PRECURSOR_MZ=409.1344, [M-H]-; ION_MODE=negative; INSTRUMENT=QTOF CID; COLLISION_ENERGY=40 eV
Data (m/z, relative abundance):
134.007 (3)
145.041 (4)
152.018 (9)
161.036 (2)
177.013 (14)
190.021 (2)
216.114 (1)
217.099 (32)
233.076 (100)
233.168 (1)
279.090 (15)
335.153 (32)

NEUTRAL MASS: 410.1413
FORMULA: C21H22N4O3S
RDBE: 13
GROUPS: amide, thioether, benzene ring, pyrimidine
SMILES: CC(C)Cn1c(SCC(=O)Nc2ccc(C(N)=O)cc2)nc2ccccc2c1=O
